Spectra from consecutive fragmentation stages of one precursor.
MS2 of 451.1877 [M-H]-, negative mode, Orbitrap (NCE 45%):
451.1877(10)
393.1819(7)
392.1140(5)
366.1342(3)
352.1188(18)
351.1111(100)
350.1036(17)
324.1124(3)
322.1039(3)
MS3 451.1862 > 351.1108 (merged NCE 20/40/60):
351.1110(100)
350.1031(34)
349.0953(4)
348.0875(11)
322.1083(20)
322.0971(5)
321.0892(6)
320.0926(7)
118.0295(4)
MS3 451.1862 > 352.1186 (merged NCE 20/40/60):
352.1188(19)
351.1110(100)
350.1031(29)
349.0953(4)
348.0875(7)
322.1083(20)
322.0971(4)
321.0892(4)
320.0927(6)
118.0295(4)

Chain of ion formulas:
C26H23N6O2- -(C5H10NO)-> C21H13N5O-
C26H23N6O2- -(C5H9NO)-> C21H14N5O-
{"formula": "C26H24N6O2", "class": "Benzodiazines", "smiles": "CC(C)NC(=O)COc1cccc(-c2nc(Nc3ccc4[nH]ncc4c3)c3ccccc3n2)c1"}
